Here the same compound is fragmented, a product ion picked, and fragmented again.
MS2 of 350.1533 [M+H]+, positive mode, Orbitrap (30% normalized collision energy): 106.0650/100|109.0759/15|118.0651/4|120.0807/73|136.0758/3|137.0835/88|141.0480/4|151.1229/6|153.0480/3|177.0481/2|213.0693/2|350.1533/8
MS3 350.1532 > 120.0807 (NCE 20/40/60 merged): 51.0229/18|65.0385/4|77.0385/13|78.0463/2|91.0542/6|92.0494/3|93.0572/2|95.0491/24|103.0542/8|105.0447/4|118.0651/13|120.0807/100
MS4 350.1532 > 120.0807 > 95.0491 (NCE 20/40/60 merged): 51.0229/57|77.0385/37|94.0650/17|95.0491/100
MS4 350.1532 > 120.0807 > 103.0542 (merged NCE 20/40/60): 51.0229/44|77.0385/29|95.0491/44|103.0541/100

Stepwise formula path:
C17H24N3O3S+ -(C9H14N2O3S)-> C8H10N+ -(H3N)-> C8H7+
FORMULA	C17H23N3O3S
SMILES	Cn1cc(S(=O)(=O)N(CCO)c2ccccc2)c(C2CCCC2)n1
